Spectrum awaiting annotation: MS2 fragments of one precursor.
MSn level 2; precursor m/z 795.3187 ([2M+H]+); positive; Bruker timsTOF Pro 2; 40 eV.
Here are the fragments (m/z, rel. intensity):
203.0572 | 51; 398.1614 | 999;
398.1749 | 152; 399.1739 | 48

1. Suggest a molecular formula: C23H19N5O2
2. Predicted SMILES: Cc1c(C(=O)N2CC(c3ccccc3)c3ccccc32)cnn1-c1ccc(=O)[nH]n1
